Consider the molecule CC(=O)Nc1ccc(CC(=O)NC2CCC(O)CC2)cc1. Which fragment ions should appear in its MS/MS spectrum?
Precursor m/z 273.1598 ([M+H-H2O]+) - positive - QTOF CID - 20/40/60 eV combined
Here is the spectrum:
# +++ (> 30 %)
106.066 [C7H8N+] 148.076 [C9H10NO+] 273.160 [C16H21N2O2+]
# ++ (5–30 %)
77.039 [C6H5+] 79.055 [C6H7+] 81.070 [C6H9+] 98.097 [C6H12N+] 176.071 [C10H10NO2+] 193.097 [C10H13N2O2+]
# + (≤ 5 %)
107.050 [C7H7O+] 134.061 [C8H8NO+]
